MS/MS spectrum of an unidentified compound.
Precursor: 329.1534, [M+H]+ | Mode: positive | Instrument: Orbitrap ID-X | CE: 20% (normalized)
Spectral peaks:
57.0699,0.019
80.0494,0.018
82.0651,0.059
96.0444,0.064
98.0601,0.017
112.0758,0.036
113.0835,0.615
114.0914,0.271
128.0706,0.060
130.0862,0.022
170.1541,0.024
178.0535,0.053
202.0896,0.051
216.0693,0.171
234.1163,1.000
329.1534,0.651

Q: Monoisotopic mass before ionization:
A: 328.1457
Q: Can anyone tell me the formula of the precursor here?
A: C15H25N2O4S+
Q: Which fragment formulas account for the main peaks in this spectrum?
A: 234.1163 C10H20NO3S+; 114.0914 C6H12NO+; 113.0835 C6H11NO+
Q: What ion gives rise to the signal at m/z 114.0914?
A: C6H12NO+
Q: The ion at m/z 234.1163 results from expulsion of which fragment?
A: C5H5NO
Q: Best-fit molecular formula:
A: C15H24N2O4S
Q: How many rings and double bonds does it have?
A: 5
Q: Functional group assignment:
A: methoxy, sulfonamide, pyridine, pyrrolidine
Q: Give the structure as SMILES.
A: COC1CC(COc2cccnc2)N(S(=O)(=O)CC(C)C)C1
